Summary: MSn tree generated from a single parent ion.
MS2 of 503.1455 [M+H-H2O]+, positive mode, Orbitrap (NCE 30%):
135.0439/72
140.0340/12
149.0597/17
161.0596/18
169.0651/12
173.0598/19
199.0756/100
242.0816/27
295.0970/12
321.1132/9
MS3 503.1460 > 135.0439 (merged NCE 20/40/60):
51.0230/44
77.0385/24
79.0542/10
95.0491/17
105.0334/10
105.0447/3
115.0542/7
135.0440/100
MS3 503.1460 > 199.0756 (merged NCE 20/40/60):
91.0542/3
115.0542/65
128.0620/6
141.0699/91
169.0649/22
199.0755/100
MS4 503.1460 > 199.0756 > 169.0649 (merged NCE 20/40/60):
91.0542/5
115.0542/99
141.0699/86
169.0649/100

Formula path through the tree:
C27H23N2O8+ -(C19H16N2O6)-> C8H7O2+
C27H23N2O8+ -(C14H12N2O6)-> C13H11O2+ -(CH2O)-> C12H9O+
State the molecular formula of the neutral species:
C27H24N2O9
Canonical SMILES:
O=C(Oc1ccc([N+](=O)[O-])cc1)N1CCC(C(O)(c2ccc3c(c2)OCO3)c2ccc3c(c2)OCO3)CC1
